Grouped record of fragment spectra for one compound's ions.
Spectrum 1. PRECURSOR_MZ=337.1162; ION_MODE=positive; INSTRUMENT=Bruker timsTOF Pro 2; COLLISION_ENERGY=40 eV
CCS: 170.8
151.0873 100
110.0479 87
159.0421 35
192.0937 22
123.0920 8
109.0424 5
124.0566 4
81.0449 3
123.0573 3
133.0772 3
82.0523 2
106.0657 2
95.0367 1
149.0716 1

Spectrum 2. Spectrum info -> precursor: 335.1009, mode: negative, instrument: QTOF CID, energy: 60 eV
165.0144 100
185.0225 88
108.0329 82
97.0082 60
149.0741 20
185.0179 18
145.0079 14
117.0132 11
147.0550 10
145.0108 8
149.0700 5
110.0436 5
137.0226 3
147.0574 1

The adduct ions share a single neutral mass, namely 336.1089 from 337.1162 as [M+H]+; 336.1082 from 335.1009 as [M-H]-.
Q: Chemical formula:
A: C17H15F3N2O2
Q: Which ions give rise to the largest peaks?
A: from the [M+H]+ precursor, 159.0421 C8H6F3+, 123.0920 C7H11N2+, 110.0479 C5H6N2O+, 81.0449 C4H5N2+
Q: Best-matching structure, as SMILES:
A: c1ccc(C(F)(F)F)cc1CC(=O)N1CC(C)Oc2ncccc21
Q: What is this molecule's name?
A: 1-{3-methyl-1H,2H,3H-pyrido[2,3-b][1,4]oxazin-1-yl}-2-[3-(trifluoromethyl)phenyl]ethan-1-one
